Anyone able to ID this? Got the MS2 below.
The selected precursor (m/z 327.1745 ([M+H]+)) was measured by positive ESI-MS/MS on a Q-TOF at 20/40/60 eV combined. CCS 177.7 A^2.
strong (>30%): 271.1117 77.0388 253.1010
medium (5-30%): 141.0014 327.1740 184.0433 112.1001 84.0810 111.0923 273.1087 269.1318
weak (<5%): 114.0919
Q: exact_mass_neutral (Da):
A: 326.1664
Q: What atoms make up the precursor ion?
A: C16H27N2O3S+
Q: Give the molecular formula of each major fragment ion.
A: 271.1117 C12H19N2O3S+, 253.1010 C12H17N2O2S+, 77.0388 C6H5+
Q: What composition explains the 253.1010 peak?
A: C12H17N2O2S+
Q: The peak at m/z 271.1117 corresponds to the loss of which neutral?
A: C4H8
Q: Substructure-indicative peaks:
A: 77.0388 = phenyl
Q: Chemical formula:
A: C16H26N2O3S
Q: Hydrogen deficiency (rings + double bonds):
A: 5
Q: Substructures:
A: secondary amine, sulfonamide, benzene ring
Q: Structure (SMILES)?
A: c1ccccc1S(=O)(=O)NCCNC1CC(C)(C)OC1(C)C
